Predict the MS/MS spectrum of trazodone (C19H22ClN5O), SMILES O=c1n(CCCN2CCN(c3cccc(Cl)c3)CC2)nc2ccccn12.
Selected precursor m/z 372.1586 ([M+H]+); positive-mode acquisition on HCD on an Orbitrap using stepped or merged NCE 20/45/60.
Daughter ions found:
Peak m/z:
148.050 176.082 372.158 96.044 148.087 133.076 93.044 121.076
Intensity:
1.000 0.985 0.427 0.301 0.242 0.076 0.035 0.033
label:
[C7H6N3O+] [C9H10N3O+] [C19H23ClN5O+] - [C8H10N3+] [C8H9N2+] - -
